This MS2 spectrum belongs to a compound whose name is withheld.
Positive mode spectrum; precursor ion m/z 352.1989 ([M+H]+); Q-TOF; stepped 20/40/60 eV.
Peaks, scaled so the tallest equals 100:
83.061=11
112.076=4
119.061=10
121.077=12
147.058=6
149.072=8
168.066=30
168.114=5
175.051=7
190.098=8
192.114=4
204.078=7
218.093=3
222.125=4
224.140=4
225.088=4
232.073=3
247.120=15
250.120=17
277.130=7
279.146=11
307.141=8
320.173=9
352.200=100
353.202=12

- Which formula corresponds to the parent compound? C16H25N5O4
- Annotated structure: COCCN1C(=O)CC(C(=O)NCC(=O)N(C)C)C1c1nccn1C
